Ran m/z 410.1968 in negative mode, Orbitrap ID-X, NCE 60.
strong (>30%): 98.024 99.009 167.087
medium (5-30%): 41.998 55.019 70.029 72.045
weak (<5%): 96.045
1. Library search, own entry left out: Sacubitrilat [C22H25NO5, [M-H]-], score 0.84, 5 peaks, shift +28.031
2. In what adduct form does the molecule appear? [M-H]-
3. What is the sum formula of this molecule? C24H29NO5
4. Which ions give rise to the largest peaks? 167.087 C13H11-; 99.009 C4H3O3-; 98.024 C4H4NO2-; 72.045 C3H6NO-; 70.029 C3H4NO-; 55.019 C3H3O-; 41.998 CNO-
5. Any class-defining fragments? 41.998 = cyanate
6. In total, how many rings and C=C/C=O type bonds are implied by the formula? 11
7. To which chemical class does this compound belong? Benzenoids > Benzene and substituted derivatives > Biphenyls and derivatives
8. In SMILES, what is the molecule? CCOC(=O)C(C)CC(Cc1ccc(-c2ccccc2)cc1)NC(=O)CCC(=O)O
9. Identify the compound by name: Sacubitril
